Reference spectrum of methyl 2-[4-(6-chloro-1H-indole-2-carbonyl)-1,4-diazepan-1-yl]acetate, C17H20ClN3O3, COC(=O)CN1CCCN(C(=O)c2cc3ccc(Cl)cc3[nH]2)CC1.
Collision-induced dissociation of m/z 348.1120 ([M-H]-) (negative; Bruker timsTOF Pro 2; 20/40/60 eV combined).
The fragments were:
149.003; 5 C8H4ClN-
150.012; 52 C8H5ClN-
164.027; 11
219.033; 4 C11H8ClN2O-
288.091; 53 C15H15ClN3O-
348.112; 100 C17H19ClN3O3-
CCS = 185.1
